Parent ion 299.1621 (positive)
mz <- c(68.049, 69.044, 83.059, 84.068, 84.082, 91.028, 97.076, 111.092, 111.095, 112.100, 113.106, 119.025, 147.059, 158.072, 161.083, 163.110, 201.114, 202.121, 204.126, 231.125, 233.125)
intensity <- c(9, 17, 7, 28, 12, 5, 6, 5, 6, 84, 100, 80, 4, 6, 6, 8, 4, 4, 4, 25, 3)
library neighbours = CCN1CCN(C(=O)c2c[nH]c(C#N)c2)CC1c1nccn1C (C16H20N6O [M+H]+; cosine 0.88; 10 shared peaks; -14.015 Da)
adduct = [M+H]+
formula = C15H18N6O
fragments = 231.125 C12H15N4O+; 119.025 C6H3N2O+; 113.106 C6H13N2+; 112.100 C6H12N2+; 84.082 C5H10N+; 84.068 C4H8N2+; 69.044 C3H5N2+; 68.049 C4H6N+
smiles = CCN1CCN(C(=O)c2c[nH]c(C#N)c2)CC1c1ncc[nH]1
name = 4-[4-ethyl-3-(1H-imidazol-2-yl)piperazine-1-carbonyl]-1H-pyrrole-2-carbonitrile
instrument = Bruker timsTOF Pro 2
collision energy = 40 eV
ccs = 172.5
